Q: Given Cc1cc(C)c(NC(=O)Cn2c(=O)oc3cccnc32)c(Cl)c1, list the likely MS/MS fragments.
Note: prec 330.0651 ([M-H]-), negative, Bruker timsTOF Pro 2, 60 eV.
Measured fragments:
Small peaks, below 5%: 107.0251
Mid-size peaks, 5-30%: 94.0302; 149.0359
Big peaks, above 30% of base peak: 121.0403; 119.0249; 135.0197
CCS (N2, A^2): 176.6
